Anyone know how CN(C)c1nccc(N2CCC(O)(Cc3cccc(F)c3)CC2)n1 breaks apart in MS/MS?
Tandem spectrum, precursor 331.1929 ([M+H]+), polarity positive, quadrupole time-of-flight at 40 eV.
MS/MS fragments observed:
minor (below 5%): 109.0454 | moderate (5-30%): 122.0719, 204.1376, 205.1453, 313.1829, 331.1936 | major (above 30% of base peak): 151.0986
Ion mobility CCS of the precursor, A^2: 182.5
